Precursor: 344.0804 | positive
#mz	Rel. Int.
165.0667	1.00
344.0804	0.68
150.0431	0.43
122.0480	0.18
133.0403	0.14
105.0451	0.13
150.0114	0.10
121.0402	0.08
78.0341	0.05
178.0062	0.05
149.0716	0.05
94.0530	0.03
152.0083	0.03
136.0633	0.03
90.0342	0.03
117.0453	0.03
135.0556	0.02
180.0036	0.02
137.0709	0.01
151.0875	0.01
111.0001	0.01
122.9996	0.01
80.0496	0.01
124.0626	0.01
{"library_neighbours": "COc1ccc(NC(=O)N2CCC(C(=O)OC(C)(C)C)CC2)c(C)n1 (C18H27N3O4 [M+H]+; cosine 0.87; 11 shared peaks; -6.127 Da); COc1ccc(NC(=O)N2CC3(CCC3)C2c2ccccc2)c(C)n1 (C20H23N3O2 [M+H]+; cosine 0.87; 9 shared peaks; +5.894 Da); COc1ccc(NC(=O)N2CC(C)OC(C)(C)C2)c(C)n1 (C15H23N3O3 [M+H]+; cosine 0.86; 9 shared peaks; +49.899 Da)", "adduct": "[M+H]+", "formula": "C17H14ClN3O3", "precursor_ion": "C17H15ClN3O3+", "fragments": "165.0667 C8H9N2O2+, 133.0403 C7H5N2O+, 105.0451 C6H5N2+", "smiles": "COc1ccc(NC(=O)c2cc(-c3cccc(Cl)c3)no2)c(C)n1", "name": "3-(3-chlorophenyl)-N-(6-methoxy-2-methylpyridin-3-yl)-1,2-oxazole-5-carboxamide", "instrument": "Bruker timsTOF Pro 2", "collision_energy": "20/40/60 eV combined", "ccs": "188.3"}
